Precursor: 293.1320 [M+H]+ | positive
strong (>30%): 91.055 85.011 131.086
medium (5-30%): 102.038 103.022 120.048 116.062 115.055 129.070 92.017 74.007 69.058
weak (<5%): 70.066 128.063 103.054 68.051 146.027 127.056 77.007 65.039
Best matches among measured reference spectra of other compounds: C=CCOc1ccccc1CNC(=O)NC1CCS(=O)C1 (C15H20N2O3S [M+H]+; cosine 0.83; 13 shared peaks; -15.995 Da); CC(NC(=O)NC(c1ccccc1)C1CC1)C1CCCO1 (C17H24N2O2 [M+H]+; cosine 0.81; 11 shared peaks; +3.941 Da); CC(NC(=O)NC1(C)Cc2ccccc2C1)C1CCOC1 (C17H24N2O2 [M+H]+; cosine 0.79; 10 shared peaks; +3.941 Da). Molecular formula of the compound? C15H20N2O2S. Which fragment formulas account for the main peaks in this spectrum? 131.086 C10H11+; 120.048 C4H10NOS+; 116.062 C9H8+; 115.055 C9H7+; 103.022 C4H7OS+; 102.038 C4H8NS+; 91.055 C7H7+; 85.011 C4H5S+. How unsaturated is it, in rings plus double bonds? 7. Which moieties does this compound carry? urea, benzene ring. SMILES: CC1c2ccccc2CC1NC(=O)NC1CCS(=O)C1. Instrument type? Bruker timsTOF Pro 2. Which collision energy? 60 eV. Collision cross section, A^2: 251.5.
